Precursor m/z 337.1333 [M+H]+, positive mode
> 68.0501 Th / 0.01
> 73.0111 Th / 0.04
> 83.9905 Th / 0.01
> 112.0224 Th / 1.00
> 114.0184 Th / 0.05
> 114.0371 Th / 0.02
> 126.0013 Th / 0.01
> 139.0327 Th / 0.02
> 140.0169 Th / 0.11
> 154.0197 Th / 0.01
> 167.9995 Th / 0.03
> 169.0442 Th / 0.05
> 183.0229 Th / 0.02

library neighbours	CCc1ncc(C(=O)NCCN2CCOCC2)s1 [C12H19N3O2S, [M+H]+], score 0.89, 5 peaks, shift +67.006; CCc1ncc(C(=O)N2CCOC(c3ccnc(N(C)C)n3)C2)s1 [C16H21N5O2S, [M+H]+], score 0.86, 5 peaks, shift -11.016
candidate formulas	C15H20N4O3S (+1.2 ppm), C21H21O2P (-5.6 ppm), C22H21ClO (-6.2 ppm), C14H23Cl2FN4 (-7.0 ppm); 64 CHNOPSFCl formulas within 10 ppm
formula	C15H20N4O3S
precursor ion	C15H21N4O3S+
groups	amide, morpholine, thiazole
smiles	CCc1ncc(C(=O)N2CCOCC2c2nnc(C(C)C)o2)s1
instrument	Bruker timsTOF Pro 2
collision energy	60 eV
ccs	185.9
